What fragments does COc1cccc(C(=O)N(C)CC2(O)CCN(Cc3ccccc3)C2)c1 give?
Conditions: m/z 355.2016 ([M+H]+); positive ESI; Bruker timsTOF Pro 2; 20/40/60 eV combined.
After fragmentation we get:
#ProductMz|I(rel)|assignment
77.039|0.08|C6H5+
91.055|1.00|C7H7+
92.026|0.04|C6H4O+
107.049|0.12|C7H7O+
135.045|0.24|C8H7O2+
160.113|0.05|C11H14N+
172.113|0.47|C12H14N+
337.191|0.02|C21H25N2O2+
355.202|0.87|C21H27N2O3+
